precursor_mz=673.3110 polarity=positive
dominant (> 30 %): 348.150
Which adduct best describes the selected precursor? [2M+Na]+. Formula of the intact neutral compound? C16H21F2N3O2. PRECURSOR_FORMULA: C32H42F4N6NaO4+. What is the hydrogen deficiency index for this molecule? 7. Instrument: Bruker timsTOF Pro 2. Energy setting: stepped 20/40/60 eV. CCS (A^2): 242.5.
